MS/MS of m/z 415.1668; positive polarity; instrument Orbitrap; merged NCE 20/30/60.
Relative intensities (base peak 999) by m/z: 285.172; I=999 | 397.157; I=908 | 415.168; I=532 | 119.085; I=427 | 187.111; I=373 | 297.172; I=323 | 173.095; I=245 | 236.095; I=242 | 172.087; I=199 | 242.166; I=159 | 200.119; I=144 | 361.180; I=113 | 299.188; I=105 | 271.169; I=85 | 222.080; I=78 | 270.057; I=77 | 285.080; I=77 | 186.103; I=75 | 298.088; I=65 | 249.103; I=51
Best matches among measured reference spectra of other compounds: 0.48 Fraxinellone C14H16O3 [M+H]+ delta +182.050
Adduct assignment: [M+H]+
How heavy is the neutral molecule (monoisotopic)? 414.1589
What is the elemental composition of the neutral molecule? C19H28Cl2N4O2
Major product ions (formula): 397.157 C19H27Cl2N4O+; 361.180 C19H26ClN4O+; 297.172 C17H21N4O+; 285.172 C16H21N4O+; 242.166 C15H20N3+; 236.095 C12H15ClN3+; 200.119 C12H14N3+; 172.087 C10H10N3+
So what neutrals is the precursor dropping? H2O (water) to 397.157
So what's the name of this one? Tinostamustine
Any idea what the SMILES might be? C(Cl)CN(CCCl)c1ccc2c(c1)nc(CCCCCCC(=O)NO)n2C
